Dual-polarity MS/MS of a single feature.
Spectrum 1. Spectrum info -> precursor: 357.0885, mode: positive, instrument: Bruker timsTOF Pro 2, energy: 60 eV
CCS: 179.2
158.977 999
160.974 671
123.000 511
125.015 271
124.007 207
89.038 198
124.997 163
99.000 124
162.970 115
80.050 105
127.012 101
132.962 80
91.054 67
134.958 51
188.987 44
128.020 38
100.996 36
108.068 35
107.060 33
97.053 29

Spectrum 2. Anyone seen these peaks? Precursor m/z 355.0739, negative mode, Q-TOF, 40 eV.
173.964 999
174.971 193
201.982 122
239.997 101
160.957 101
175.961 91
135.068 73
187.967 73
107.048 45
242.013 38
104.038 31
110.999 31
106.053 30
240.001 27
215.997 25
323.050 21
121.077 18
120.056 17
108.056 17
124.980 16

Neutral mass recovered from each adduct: 356.0812 from 357.0885 as [M+H]+, 356.0812 from 355.0739 as [M-H]-.
- From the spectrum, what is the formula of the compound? C15H18Cl2N4O2
- Annotate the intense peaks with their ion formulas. from the [M+H]+ precursor, 158.977 C7H5Cl2+, 125.015 C7H6Cl+, 124.007 C7H5Cl+, 123.000 C7H4Cl+, 80.050 C5H6N+
- Give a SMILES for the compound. COc1c(Cl)cc(Cl)cc1CN1CC(OC)C(c2c[nH]nn2)C1
- Identify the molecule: 4-[(3S,4S)-1-[(3,5-dichloro-2-methoxyphenyl)methyl]-4-methoxypyrrolidin-3-yl]-1H-1,2,3-triazole
